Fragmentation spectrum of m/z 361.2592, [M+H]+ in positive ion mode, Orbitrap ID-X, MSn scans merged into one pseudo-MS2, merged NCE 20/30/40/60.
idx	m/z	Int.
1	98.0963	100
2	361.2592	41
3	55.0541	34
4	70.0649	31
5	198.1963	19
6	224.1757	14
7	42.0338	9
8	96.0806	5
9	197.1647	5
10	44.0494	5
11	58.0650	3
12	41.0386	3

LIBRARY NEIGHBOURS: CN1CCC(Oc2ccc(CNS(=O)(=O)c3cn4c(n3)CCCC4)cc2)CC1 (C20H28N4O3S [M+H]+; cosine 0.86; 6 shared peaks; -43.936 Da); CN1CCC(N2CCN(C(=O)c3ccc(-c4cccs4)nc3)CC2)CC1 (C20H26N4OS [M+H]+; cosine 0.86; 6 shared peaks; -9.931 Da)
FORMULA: C20H32N4O2
PRECURSOR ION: C20H33N4O2+
FRAGMENTS: 224.1757 C12H22N3O+; 198.1963 C11H24N3+; 197.1647 C11H21N2O+; 98.0963 C6H12N+; 96.0806 C6H10N+; 70.0649 C4H8N+; 55.0541 C4H7+; 42.0338 C2H4N+
SMILES: C1CN(C)CCC1N1CCC(NC(=O)Nc2cccc(COC)c2)CC1
